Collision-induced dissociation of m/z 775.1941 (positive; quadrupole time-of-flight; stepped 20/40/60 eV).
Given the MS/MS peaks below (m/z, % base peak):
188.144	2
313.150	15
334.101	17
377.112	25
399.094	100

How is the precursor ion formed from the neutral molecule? [2M+Na]+
Neutral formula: C17H20N4O2S2
Deduce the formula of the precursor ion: C34H40N8NaO4S4+
Assigned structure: CCc1ccc(-c2nc(CS(=O)(=O)c3nnc(C)n3CC)cs2)cc1
